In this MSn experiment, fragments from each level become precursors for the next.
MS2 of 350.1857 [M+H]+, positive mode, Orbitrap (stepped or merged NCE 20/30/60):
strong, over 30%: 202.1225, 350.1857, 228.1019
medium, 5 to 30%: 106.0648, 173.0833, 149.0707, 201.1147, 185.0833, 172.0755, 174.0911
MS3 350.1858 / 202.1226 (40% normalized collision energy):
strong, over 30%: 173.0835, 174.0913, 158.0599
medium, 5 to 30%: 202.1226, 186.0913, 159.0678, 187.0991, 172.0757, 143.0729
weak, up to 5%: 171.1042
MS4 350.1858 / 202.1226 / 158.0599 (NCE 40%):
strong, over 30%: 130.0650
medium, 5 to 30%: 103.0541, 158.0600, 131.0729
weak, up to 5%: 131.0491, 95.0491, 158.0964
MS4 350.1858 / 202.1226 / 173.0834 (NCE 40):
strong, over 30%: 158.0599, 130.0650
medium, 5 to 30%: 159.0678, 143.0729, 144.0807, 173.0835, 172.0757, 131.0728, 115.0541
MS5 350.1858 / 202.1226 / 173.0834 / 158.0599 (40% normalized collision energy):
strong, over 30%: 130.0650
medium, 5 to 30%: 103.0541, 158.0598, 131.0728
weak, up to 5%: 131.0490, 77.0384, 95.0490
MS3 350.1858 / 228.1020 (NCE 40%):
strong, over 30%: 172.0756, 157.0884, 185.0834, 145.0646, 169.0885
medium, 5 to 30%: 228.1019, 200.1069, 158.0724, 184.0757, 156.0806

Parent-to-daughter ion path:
C21H24N3O2+, minus C8H8N2O gives C13H16NO+, minus C3H8 gives C10H8NO+
C21H24N3O2+, minus C8H8N2O gives C13H16NO+, minus C2H5 gives C11H11NO+, minus CH3 gives C10H8NO+
C21H24N3O2+, minus C7H10N2 gives C14H14NO2+
{"formula": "C21H23N3O2", "name": "1-ETHYL-4-(4-METHOXYPHENYL)-N-[1-(PYRIDIN-3-YL)ETHYL]-1H-PYRROLE-2-CARBOXAMIDE", "smiles": "CCn1cc(-c2ccc(OC)cc2)cc1C(=O)NC(C)c1cccnc1"}
